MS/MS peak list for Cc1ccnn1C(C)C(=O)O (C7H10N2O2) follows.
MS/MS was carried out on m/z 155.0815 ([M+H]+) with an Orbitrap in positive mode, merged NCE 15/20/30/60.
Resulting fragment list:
109.0759 [999](C6H9N2+) 155.0815 [633](C7H11N2O2+) 83.0600 [105](C4H7N2+) 42.0337 [86] 68.0492 [58] 56.0492 [41] 82.0648 [36] 67.0413 [36]
